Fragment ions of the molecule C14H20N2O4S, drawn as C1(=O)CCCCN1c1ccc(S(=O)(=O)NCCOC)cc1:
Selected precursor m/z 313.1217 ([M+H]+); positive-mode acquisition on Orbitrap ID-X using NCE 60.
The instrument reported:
55.0540	36	C4H7+
78.0335	109	C5H4N+
82.0648	167	C5H8N+
105.0444	58
118.0648	50	C8H8N+
119.0727	33	C8H9N+
132.0442	24	C8H6NO+
147.0803	40
162.0912	33	C10H12NO+
174.0913	999	C11H12NO+
176.1071	26	C11H14NO+
190.0863	48
